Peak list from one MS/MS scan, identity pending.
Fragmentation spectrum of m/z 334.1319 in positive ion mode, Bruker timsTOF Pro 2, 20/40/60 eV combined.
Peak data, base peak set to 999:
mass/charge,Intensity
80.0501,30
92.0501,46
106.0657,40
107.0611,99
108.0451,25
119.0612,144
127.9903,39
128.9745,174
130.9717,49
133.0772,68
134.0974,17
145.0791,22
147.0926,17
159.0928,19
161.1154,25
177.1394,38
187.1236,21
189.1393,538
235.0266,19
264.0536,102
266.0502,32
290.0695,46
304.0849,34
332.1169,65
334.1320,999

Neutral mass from [M+H]+: 334.1319 - 1.0073 = 333.1246 Da.
57 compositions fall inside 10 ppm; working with C17H20ClN3O2 (+0.7 ppm; RDBE 9).
Fragment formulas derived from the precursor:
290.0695 C14H13ClN3O2+, loss of C3H8
264.0536 C12H11ClN3O2+, loss of C5H10
189.1393 C12H17N2+, loss of C5H4ClNO2
177.1394 C11H17N2+, loss of C6H4ClNO2
128.9745 C5H2ClO2+, loss of C12H19N3
127.9903 C5H3ClNO+, loss of C12H18N2O
119.0612 C7H7N2+, loss of C10H14ClNO2
107.0611 C6H7N2+, loss of C11H14ClNO2
92.0501 C6H6N+, loss of C11H15ClN2O2
Substructure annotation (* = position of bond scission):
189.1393 *Cc1ccc(N2CCC(C)CC2)nc1
177.1394 *c1ccc(N2CCC(C)CC2)nc1
128.9745 *C(=O)c1ccoc1Cl
107.0611 *NCc1ccc(*)nc1
Spectrum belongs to 2-chloro-N-{[6-(4-methylpiperidin-1-yl)pyridin-3-yl]methyl}furan-3-carboxamide (C17H20ClN3O2); structure given as CC1CCN(c2ccc(CNC(=O)c3ccoc3Cl)cn2)CC1.
